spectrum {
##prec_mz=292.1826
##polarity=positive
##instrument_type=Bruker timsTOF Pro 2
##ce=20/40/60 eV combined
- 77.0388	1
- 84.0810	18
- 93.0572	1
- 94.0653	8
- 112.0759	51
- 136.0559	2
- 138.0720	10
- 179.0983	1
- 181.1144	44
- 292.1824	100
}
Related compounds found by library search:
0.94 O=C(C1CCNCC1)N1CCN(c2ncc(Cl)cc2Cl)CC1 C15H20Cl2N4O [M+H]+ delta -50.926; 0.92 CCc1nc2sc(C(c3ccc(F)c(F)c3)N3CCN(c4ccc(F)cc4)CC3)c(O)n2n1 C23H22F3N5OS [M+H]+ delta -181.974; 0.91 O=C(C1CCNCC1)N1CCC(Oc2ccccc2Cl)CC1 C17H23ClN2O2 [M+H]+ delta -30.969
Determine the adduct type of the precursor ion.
[M+H]+
Formula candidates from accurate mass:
C18H26ClN (-0.2 ppm), C16H22FN3O (+2.2 ppm), C11H22F5N3 (+6.6 ppm); 11 CHNOPSFCl formulas within 10 ppm
Formula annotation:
C16H22FN3O
Diagnostic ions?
84.0810 = tetrahydropyridinium (piperidine type)
Proposed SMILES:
C1CN(c2ccc(F)cc2)CCN1C(=O)C1CCNCC1
